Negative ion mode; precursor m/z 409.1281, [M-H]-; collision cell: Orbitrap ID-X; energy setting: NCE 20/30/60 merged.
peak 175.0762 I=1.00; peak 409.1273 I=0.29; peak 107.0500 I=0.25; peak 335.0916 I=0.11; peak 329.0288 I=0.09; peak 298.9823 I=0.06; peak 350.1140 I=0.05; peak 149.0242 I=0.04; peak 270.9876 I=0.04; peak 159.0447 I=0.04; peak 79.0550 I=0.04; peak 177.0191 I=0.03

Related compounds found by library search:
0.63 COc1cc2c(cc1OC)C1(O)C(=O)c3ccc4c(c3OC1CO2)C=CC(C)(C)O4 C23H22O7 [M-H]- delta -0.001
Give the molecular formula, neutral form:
C23H22O7
